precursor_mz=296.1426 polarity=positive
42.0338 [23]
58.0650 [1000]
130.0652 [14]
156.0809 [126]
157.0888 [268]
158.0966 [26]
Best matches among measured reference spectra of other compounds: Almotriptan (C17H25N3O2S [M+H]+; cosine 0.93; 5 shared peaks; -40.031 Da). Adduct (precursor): [M+H]+. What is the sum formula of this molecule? C14H21N3O2S. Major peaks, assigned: 157.0888 C11H11N+; 156.0809 C11H10N+; 58.0650 C3H8N+. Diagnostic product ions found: 58.0650 = dimethyliminium. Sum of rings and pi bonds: 6. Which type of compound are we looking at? Indoles and derivatives / Tryptamines and derivatives. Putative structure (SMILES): CNS(=O)(=O)Cc1ccc2[nH]cc(CCN(C)C)c2c1. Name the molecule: sumatriptan. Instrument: Orbitrap ID-X. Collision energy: NCE 60%.
